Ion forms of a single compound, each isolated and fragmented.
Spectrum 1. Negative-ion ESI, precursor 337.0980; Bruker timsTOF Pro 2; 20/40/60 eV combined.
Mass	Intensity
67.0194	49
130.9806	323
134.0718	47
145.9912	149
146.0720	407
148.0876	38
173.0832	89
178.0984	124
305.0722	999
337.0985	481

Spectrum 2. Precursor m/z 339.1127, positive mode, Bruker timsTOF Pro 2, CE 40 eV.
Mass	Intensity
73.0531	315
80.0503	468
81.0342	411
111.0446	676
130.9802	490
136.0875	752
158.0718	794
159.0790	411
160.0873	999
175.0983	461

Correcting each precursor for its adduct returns 338.1053 from 337.0980 as [M-H]-; 338.1054 from 339.1127 as [M+H]+.
FORMULA: C14H18N4O4S
FRAGMENTS: from the [M+H]+ precursor, 160.0873 C9H10N3+; 158.0718 C9H8N3+; 136.0875 C7H10N3+; 130.9802 C4H3O3S+; 80.0503 C5H6N+
SMILES: c1(C2CC(OC)CN2S(=O)(=O)c2ccco2)nc(C2CC2)n[nH]1
